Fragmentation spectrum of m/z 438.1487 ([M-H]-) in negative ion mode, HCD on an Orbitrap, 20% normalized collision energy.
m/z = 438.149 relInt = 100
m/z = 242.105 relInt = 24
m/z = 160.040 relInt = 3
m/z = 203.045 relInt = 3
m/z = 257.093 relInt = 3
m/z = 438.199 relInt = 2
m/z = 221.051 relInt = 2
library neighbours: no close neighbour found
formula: C23H25N3O4S
fragments: 242.105 C14H14N2O2-
name: N-{3-ETHYL-4-[4-METHYL-3-(1,2,3,4-TETRAHYDROQUINOLINE-1-SULFONYL)PHENYL]-1,2-OXAZOL-5-YL}ACETAMIDE
smiles: CCc1noc(NC(C)=O)c1-c1ccc(C)c(S(=O)(=O)N2CCCc3ccccc32)c1
